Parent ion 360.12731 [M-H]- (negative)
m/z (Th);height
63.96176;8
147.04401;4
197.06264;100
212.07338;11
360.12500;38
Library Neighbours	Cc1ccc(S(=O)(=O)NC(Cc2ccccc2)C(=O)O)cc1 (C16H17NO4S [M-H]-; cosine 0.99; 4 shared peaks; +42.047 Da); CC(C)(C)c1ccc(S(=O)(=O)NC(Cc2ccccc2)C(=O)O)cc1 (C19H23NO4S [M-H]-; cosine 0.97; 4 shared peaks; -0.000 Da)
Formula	C19H23NO4S
Fragments	63.96176 O2S-
Name	((2,3,5,6-tetramethylphenyl)sulfonyl)phenylalanine
Smiles	Cc1cc(C)c(C)c(S(=O)(=O)NC(Cc2ccccc2)C(=O)O)c1C
Instrument	Orbitrap ID-X
Collision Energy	20% (normalized)
